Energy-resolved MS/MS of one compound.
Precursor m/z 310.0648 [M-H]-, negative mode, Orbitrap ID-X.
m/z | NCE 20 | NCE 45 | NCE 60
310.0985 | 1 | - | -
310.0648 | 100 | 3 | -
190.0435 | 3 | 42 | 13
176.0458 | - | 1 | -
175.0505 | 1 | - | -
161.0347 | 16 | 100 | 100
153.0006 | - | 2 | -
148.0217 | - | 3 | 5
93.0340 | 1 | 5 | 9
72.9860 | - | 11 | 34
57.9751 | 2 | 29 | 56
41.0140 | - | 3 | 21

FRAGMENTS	190.0435 C9H8N3S-
FORMULA	C16H13N3O2S
SMILES	O=C(Nc1nnc(Cc2ccccc2)s1)c1ccccc1O
